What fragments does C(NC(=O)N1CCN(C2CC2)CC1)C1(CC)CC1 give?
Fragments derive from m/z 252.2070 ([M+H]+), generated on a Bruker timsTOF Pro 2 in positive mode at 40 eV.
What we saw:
strong (>30%): 127.124 [C7H15N2+] 98.097 [C6H12N+]
medium (5-30%): 84.081 [C5H10N+] 84.069 [C4H8N2+] 72.081 [C4H10N+] 70.065 [C4H8N+] 153.103 [C8H13N2O+] 83.061 [C4H7N2+]
